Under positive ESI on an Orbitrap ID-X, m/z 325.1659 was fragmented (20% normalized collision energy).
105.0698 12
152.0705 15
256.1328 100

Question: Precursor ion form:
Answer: [M+H]+
Question: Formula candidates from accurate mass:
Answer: C18H20N4O2 (0.0 ppm), C14H25FO7 (+0.6 ppm), C10H22ClFN8O (-0.9 ppm), C18H28OS2 (+1.4 ppm), C11H20N10S (-2.1 ppm); 18 CHNOPSFCl formulas within 5 ppm
Question: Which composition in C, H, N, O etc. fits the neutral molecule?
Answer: C18H20N4O2
Question: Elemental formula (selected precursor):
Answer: C18H21N4O2+
Question: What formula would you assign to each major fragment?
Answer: 256.1328 C16H18NO2+, 152.0705 C8H10NO2+, 105.0698 C8H9+
Question: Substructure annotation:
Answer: methoxy; benzene ring
Question: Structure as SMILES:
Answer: COc1cc(CNn2cnnc2)ccc1OCCc1ccccc1
